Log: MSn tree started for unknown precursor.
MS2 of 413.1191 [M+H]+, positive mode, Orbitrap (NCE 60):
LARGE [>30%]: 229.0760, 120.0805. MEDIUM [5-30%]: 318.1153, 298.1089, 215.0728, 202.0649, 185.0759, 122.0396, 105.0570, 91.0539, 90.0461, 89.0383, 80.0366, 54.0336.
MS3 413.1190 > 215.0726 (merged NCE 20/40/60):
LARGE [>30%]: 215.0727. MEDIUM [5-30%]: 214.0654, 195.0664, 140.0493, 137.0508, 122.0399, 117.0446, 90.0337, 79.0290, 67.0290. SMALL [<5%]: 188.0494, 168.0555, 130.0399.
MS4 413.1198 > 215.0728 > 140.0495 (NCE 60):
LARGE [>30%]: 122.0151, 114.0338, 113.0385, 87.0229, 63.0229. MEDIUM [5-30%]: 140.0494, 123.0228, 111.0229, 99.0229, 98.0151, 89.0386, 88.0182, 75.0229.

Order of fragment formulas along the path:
C19H18FN6O2S+ -(C8H10N2O2S)-> C11H8FN4+
Formula: C19H17FN6O2S
Structural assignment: CNS(=O)(=O)c1ccc(CNc2ccc3nnc(-c4ccccc4F)n3n2)cc1
